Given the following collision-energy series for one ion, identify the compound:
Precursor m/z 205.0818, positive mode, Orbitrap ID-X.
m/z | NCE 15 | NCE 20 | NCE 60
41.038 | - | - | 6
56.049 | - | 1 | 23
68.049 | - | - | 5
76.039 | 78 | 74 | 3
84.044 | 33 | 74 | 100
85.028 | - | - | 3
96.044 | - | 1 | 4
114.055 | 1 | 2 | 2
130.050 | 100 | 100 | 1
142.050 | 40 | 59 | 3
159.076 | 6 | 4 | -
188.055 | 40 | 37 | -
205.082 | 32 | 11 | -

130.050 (C5H8NO3+) dominates at low energy and 84.044 (C4H6NO+) at high energy.
ADDUCT: [M+H]+
FORMULA: C7H12N2O5
NP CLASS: Amino acids and Peptides > Small peptides
SMILES: NC(CCC(=O)NCC(=O)O)C(=O)O
NAME: gamma-Glu-Gly
REPORTED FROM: Dietes robinsoniana, Dietes iridioides, Dietes bicolor, Agaricus bisporus
